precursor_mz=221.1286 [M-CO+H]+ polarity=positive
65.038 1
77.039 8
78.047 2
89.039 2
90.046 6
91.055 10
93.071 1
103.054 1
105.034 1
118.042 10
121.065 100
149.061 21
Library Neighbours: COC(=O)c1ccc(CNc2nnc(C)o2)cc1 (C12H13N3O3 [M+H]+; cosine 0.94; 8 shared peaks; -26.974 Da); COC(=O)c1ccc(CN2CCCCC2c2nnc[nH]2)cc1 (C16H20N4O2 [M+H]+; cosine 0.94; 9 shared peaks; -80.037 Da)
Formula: C13H16N2O3
Fragments: 149.061 C9H9O2+; 121.065 C8H9O+; 118.042 C8H6O+; 91.055 C7H7+; 90.046 C7H6+; 77.039 C6H5+
Diagnostic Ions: 91.055 = benzyl/tropylium, 77.039 = phenyl
Groups: ester; lactam; methoxy; tertiary amine; benzene ring; piperazine
Smiles: COC(=O)c1ccc(CN2CCNC(=O)C2)cc1
Name: methyl 4-[(3-oxopiperazin-1-yl)methyl]benzoate
Instrument: Bruker timsTOF Pro 2
Collision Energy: 40 eV
Ccs: 153.8
